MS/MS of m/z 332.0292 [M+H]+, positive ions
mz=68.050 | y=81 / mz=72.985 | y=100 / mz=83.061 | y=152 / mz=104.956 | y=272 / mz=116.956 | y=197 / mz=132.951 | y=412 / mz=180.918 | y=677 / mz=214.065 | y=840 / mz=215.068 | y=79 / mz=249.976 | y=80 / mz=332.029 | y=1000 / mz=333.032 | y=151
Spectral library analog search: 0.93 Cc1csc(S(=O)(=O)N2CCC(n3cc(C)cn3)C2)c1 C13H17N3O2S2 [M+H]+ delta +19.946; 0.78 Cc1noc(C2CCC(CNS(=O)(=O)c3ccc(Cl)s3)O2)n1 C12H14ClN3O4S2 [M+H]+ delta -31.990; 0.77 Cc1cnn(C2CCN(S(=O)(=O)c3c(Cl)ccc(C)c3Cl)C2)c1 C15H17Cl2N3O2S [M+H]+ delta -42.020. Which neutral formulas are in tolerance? C12H14ClN3O2S2 (+1.0 ppm), C7H15Cl2N7S2 (+3.6 ppm), C8H12F2N3O5PS (+4.8 ppm), C10H10F5N3S2 (-5.2 ppm), C9H13Cl2F2N5S (-5.3 ppm); 98 CHNOPSFCl formulas within 10 ppm. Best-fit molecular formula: C12H14ClN3O2S2. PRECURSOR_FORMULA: C12H15ClN3O2S2+. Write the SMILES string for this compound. C1C(n2cc(C)cn2)CCN1S(=O)(=O)c1sccc1Cl. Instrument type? Bruker timsTOF Pro 2. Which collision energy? 20/40/60 eV combined. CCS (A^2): 167.6.
